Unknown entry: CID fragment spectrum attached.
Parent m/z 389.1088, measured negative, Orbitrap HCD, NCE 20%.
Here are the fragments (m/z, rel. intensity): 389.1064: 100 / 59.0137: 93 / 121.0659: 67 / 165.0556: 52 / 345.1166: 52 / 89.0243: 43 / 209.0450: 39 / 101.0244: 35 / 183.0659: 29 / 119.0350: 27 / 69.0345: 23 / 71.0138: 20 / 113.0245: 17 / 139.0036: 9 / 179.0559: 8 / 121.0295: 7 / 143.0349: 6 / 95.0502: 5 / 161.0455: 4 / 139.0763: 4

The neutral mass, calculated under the [M-H]- assumption, is 389.1088 + 1.0073 = 390.1161 Da.
Searched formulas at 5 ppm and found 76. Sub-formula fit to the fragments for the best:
C16H22O11 -0.3 ppm, 90%
C11H19N8O6P -1.1 ppm, 90%
C12H19ClN8O5 -1.6 ppm, 90%
Fragment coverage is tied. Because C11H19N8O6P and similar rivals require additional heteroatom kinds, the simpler C16H22O11 is chosen (-0.3 ppm; RDBE 6).
Can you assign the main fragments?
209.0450 C10H9O5-, loss of a hexose (C6H12O6)
165.0556 C9H9O3-, loss of C7H12O8
121.0659 C8H9O-, loss of C8H12O10
89.0243 C3H5O3-, loss of C13H16O8
59.0137 C2H3O2-, loss of C14H18O9; acetate or sugar cross-ring ion
Substructures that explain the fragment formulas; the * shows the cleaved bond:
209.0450 *C1OC=C(C(=O)O)C(CC(=O)O)C1C=C
59.0137 *CC(=O)O
Conclusion: Secologanoside, C16H22O11, C=CC1C(OC2OC(CO)C(O)C(O)C2O)OC=C(C(=O)O)C1CC(=O)O.
npclassifier: Terpenoids / Monoterpenoids / Secoiridoid monoterpenoids
Which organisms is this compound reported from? Sinoadina racemosa, Poraqueiba guianensis and 5 more
